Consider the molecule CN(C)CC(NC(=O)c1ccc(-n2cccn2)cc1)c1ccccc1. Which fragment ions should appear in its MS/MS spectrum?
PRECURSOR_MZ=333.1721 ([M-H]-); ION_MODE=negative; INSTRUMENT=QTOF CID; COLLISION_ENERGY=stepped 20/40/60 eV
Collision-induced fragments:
**<5%** 143.062 [C9H7N2-]
**>30%** 333.172 [C20H21N4O-]; 275.106 [C17H13N3O-]; 288.114 [C18H14N3O-]
Ion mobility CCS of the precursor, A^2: 191.9
